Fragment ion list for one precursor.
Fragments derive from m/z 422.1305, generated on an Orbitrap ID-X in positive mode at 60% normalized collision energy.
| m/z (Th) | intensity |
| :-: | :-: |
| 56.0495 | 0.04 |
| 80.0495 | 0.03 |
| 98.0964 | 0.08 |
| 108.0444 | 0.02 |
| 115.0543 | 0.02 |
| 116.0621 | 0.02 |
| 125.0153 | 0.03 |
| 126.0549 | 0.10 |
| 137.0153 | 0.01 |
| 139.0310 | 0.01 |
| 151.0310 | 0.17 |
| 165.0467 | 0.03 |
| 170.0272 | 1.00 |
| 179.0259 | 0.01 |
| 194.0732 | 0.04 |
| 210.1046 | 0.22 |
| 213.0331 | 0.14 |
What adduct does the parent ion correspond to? [M+H]+
Top-ranked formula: C20H24ClN3O3S
Candidate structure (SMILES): CC1(c2ccc(Cl)cc2)CCN(C(=O)NCc2ncccc2S(C)(=O)=O)CC1
